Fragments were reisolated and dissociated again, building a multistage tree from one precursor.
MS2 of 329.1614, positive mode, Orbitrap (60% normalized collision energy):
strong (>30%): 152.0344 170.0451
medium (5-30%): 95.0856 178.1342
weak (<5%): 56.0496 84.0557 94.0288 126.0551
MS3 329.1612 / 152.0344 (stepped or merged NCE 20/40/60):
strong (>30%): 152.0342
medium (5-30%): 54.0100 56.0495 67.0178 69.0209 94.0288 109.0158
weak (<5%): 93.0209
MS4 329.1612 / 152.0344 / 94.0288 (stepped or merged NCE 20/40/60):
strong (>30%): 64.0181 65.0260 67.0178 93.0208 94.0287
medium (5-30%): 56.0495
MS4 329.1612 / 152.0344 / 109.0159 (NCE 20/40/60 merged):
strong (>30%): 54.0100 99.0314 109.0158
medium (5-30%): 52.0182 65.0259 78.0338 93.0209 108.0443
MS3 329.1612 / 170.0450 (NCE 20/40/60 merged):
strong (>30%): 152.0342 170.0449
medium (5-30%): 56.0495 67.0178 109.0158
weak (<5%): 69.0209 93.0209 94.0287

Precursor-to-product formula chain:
C17H21N4O3+, minus C10H15N3 gives C7H6NO3+, minus C2H2O2 gives C5H4NO+
C17H21N4O3+, minus C10H15N3 gives C7H6NO3+, minus C2H3O gives C5H3NO2+
Question: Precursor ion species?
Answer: [M+H]+
Question: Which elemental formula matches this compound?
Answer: C17H20N4O3
Question: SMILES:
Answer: COc1cc[nH]c(=O)c1C(=O)Nc1cc(C2CC3CCC2C3)[nH]n1
